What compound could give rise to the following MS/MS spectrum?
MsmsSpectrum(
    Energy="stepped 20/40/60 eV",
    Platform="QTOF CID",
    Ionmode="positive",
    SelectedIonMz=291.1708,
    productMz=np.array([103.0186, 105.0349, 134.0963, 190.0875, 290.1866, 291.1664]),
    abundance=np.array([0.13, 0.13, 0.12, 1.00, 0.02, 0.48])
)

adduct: [M+H]+
formula: C16H22N2O3
smiles: CC(C)NC(=O)c1ccc(C(=O)N2CCCC2CO)cc1
